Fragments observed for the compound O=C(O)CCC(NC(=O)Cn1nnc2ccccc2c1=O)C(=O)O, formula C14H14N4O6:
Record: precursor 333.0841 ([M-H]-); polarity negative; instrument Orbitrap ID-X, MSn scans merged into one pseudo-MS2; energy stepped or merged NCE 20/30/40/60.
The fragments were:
m/z,Relative intensity
41.998,43
90.035,36
100.040,32
102.056,100
116.050,36
118.029,38
128.035,82
132.045,84
146.035,70
146.045,92
160.040,49
333.082,52
